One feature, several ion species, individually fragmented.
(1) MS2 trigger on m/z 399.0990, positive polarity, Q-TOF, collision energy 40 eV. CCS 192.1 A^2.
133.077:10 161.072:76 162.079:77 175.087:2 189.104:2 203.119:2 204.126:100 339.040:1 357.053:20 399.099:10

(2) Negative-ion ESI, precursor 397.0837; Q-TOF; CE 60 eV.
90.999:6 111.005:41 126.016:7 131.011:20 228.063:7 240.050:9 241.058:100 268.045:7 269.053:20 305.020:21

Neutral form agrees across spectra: 398.0917 from 399.0990 as [M+H]+; 398.0910 from 397.0837 as [M-H]-.
Q: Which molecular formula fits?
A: C18H17F3N2O3S
Q: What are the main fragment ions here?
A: from the [M-H]- precursor, 305.020 C14H7F2N2O2S-; 131.011 C6H2F3-; 111.005 C6HF2-; 90.999 C6F-
Q: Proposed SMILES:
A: CCCN1C(=O)CCc2cc(NS(=O)(=O)c3c(F)cc(F)cc3F)ccc21
